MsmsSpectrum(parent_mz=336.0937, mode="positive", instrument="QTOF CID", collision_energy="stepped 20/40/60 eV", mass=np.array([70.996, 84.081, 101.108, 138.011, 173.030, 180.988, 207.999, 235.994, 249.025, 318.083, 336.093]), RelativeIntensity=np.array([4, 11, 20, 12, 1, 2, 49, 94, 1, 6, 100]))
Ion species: [M+H]+
Exact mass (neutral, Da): 335.0859
Determine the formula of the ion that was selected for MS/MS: C16H19ClN3OS+
What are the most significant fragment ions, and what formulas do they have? 318.083 C16H17ClN3S+; 235.994 C11H7ClNOS+; 207.999 C10H7ClNS+; 101.108 C5H13N2+; 84.081 C5H10N+
Ion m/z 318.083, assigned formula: C16H17ClN3S+
Detected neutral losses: H2O (water) to 318.083
Anyone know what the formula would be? C16H18ClN3OS
Compute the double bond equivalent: 9
Structural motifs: amide, primary amine, benzene ring, pyrrolidine, thiazole, aryl chloride
Enter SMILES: C(C(=O)N1CCC(CN)C1)c1csc(-c2ccccc2Cl)n1
